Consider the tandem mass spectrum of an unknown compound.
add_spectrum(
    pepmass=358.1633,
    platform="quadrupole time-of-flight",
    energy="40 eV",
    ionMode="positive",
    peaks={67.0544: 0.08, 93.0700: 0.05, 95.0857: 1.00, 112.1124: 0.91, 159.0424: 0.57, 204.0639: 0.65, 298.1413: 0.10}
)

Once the [M+H]+ adduct is accounted for, M = 358.1633 - 1.0073 = 357.1560 Da.
At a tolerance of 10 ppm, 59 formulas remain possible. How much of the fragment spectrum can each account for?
C18H22F3NO3 +2.4 ppm, 100%
C16H19N7O3 +3.0 ppm, 100%
C20H23NO5 -4.5 ppm, 100%
C16H19F4N5 -4.6 ppm, 100%
Coverage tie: C18H22F3NO3 and C16H19N7O3. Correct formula C18H22F3NO3, mass error +2.4 ppm, RDBE 7.
Here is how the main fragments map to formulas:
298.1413 C16H19F3NO+, loss of C2H4O2
204.0639 C9H9F3NO+, loss of C9H14O2
159.0424 C8H6F3+, loss of C10H17NO3
112.1124 C7H14N+, loss of C11H9F3O3
95.0857 C7H11+, loss of C11H12F3NO3
Fragment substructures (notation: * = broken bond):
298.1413 *C1(CNC(=O)Cc2ccc(C(F)(F)F)cc2)CCCCC1
204.0639 *NC(=O)Cc1ccc(C(F)(F)F)cc1
159.0424 *Cc1ccc(C(F)(F)F)cc1
112.1124 *NCC1(*)CCCCC1
Answer: C18H22F3NO3, COC(=O)C1(CNC(=O)Cc2ccc(C(F)(F)F)cc2)CCCCC1
